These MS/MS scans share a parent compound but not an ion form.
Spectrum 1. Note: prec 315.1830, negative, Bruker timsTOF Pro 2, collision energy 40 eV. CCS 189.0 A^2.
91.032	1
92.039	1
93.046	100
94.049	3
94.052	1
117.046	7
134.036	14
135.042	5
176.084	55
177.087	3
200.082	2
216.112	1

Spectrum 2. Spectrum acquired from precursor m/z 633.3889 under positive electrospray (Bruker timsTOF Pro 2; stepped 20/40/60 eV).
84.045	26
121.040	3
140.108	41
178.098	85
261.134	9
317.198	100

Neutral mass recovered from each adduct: 316.1903 from 315.1830 as [M-H]-; 316.1908 from 633.3889 as [2M+H]+.
1. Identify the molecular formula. C17H24N4O2
2. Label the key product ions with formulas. from the [M-H]- precursor, 176.084 C9H10N3O-; 134.036 C6H4N3O-; 117.046 C7H5N2-; 93.046 C5H5N2-
3. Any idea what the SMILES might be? C=CCNC(=O)c1ccc(NC2CC(=O)N(C(C)(C)C)C2)nc1
4. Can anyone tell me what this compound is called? 6-[(1-tert-butyl-5-oxopyrrolidin-3-yl)amino]-N-(prop-2-en-1-yl)pyridine-3-carboxamide
